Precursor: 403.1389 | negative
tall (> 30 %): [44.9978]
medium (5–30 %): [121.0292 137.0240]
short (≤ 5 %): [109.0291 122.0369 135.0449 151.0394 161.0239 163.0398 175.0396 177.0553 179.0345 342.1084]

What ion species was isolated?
[M+HCOO]-
What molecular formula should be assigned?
C20H22O6
Can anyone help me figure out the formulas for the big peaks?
163.0398 C9H7O3-; 151.0394 C8H7O3-; 137.0240 C7H5O3-; 135.0449 C8H7O2-; 121.0292 C7H5O2-
Give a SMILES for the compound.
COc1ccc(C2OCC3C(c4ccc(OC)c(O)c4)OCC23)cc1O
Identify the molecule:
Clemaphenol A
MS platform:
Orbitrap ID-X
Which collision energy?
NCE 60%
